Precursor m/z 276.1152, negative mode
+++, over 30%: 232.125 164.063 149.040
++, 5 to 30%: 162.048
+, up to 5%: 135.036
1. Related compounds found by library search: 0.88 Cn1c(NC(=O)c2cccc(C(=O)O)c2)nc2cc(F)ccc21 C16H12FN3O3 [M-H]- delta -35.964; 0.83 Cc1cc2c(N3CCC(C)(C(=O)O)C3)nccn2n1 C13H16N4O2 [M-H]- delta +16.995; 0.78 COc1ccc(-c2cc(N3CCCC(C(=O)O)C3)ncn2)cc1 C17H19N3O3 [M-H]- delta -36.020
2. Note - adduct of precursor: [M-H]-
3. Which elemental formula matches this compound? C14H16FN3O2
4. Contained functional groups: carboxylic acid, benzene ring, piperidine, imidazole, aryl fluoride
5. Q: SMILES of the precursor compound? Cn1c(N2CCCC(C(=O)O)C2)nc2c(F)cccc21
6. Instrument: Bruker timsTOF Pro 2
7. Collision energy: 40 eV
8. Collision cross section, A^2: 166.6
